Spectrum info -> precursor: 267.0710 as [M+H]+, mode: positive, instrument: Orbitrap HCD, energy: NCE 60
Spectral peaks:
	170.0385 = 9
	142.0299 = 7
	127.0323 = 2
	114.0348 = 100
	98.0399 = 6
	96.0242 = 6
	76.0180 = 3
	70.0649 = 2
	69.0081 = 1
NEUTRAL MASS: 266.0638
PRECURSOR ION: C11H12FN4OS+
FORMULA: C11H11FN4OS
GROUPS: amide; pyridine; aryl fluoride
SMILES: C(=O)(Nc1nnc(CCC)s1)c1ccc(F)cn1
